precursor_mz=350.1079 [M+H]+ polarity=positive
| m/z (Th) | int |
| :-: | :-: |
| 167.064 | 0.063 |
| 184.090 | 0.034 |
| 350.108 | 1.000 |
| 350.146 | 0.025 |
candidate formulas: C15H16FN5O2S (-0.7 ppm), C17H20ClN3OS (-2.7 ppm), C10H25ClN3O4PS (+4.1 ppm); 41 CHNOPSFCl formulas within 5 ppm
formula: C17H20ClN3OS
smiles: n1ccsc1N1CCCC1CNC(=O)CCc1cccc(Cl)c1
instrument: Orbitrap ID-X
collision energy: 20% (normalized)
